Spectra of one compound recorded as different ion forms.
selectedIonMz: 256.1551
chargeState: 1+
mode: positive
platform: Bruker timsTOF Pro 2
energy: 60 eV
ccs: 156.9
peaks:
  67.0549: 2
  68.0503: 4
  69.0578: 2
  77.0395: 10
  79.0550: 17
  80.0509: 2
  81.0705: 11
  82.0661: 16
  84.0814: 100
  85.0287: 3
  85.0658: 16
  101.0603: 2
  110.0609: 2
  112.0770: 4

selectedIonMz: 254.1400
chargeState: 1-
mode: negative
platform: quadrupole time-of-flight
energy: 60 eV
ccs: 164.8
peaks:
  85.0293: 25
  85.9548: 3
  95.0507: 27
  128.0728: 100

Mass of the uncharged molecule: 255.1478 from 256.1551 as [M+H]+, 255.1473 from 254.1400 as [M-H]-.
FORMULA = C13H21NO4
FRAGMENTS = from the [M+H]+ precursor, 85.0658 C5H9O+; 84.0814 C5H10N+; 82.0661 C5H8N+; 81.0705 C6H9+; 79.0550 C6H7+
SMILES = CC1(C(=O)O)CCN(C(=O)CC2CCCCO2)C1
